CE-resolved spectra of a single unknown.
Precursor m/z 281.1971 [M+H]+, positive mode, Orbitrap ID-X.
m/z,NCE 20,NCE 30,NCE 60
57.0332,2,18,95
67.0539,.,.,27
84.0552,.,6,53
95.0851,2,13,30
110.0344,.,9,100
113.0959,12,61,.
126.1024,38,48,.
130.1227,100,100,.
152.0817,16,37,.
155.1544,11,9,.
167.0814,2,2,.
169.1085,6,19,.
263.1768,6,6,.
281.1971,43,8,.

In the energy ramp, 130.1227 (C7H16NO+) starts as the base peak and 110.0344 (C4H4N3O+) ends as it.
- Major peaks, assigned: 169.1085 C7H13N4O+; 152.0817 C7H10N3O+; 130.1227 C7H16NO+; 126.1024 C6H12N3+; 113.0959 C7H13O+; 110.0344 C4H4N3O+; 95.0851 C7H11+; 84.0552 C3H6N3+
- Elemental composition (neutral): C14H24N4O2
- What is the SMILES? CC(NC(=O)Nc1ccn(C(C)C)n1)C1CCCCO1
